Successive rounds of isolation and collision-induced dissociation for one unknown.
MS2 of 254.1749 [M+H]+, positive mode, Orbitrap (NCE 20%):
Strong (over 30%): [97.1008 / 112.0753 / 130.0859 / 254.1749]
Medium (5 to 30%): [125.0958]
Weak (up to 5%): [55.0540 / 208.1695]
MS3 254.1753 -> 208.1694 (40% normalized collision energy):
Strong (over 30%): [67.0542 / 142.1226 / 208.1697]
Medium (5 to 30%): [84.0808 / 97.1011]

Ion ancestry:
C14H24NO3+ -(CH2O2)-> C13H22NO+
1. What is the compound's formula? C14H23NO3
2. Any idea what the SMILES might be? C(=O)(NC1CCC(C(=O)O)C1)C1CCCCCC1
